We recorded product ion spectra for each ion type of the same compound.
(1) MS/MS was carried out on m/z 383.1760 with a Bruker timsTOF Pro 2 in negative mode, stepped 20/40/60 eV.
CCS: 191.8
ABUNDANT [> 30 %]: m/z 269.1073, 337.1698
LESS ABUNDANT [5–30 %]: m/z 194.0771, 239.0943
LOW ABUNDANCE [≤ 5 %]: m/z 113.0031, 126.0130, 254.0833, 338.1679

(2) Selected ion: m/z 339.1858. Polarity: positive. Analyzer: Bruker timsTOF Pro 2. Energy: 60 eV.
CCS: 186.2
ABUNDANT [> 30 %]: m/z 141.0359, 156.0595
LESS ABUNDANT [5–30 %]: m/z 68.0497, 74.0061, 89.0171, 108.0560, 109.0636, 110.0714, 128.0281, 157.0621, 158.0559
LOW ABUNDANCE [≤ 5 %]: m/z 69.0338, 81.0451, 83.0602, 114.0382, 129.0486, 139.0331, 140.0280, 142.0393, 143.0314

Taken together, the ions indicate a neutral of 338.1778 from 383.1760 as [M+HCOO]-; 338.1785 from 339.1858 as [M+H]+.
- Formula: C16H26N4O2S
- Which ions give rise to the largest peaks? from the [M+H]+ precursor, 156.0595 C6H10N3S+, 140.0280 C5H6N3S+, 128.0281 C4H6N3S+, 109.0636 C7H9O+, 68.0497 C4H6N+
- Assigned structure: CSc1nnc(CCCNC(=O)C2(C)COC2)n1C1CCCC1
